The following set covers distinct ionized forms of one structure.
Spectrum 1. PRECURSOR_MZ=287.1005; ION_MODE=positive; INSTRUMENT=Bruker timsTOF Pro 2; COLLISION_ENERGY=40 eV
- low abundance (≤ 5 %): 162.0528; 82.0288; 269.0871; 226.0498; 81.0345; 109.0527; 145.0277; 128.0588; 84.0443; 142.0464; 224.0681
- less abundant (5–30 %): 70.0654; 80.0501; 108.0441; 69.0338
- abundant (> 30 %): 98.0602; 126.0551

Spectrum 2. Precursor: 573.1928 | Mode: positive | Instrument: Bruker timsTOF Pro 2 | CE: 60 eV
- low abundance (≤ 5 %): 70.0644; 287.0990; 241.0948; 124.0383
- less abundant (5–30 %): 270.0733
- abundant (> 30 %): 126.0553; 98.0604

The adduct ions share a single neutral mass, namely 286.0932 from 287.1005 as [M+H]+, 286.0928 from 573.1928 as [2M+H]+.
Formula: C13H13F3N2O2
Peak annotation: from the [2M+H]+ precursor, 270.0733 C13H11F3NO2+; 126.0553 C6H8NO2+; 98.0604 C5H8NO+
Compound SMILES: O=C1CC(C(=O)Nc2cccc(C(F)(F)F)c2)CCN1
